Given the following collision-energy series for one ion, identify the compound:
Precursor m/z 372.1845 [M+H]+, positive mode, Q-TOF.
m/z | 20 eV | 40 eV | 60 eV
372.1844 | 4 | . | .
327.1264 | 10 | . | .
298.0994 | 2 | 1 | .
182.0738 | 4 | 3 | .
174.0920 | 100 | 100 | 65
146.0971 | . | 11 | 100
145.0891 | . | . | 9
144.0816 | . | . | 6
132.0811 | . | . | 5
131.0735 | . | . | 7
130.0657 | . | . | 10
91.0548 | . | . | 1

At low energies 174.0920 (C11H12NO+) dominates the spectrum; 146.0971 (C10H12N+) does so at high energies.
1. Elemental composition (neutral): C21H26ClN3O
2. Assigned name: 6-({[2-(2-chlorophenyl)-2-(dimethylamino)ethyl]amino}methyl)-1-methyl-1,2,3,4-tetrahydroquinolin-2-one
3. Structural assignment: CN1C(=O)CCc2cc(CNCC(c3ccccc3Cl)N(C)C)ccc21
